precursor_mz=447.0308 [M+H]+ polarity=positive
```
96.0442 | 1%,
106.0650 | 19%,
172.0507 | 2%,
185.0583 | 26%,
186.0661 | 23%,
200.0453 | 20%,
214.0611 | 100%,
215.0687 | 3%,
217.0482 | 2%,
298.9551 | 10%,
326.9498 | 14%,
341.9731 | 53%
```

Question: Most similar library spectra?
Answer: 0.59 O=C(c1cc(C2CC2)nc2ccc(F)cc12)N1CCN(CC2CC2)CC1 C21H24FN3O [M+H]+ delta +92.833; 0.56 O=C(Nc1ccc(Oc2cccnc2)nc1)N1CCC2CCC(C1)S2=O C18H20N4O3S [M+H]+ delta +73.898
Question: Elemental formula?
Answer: C18H15IN4O2
Question: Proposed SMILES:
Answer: COc1cc2c(cc1I)ncc1[nH]c(=O)n(C(C)c3ccccn3)c12
Question: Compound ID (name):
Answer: (R)-7-iodo-8-methoxy-1-(1-(pyridin-2-yl)ethyl)-1H-imidazo[4,5-c]quinolin-2(3H)-one
Question: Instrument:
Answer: Orbitrap ID-X
Question: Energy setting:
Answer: NCE 60%
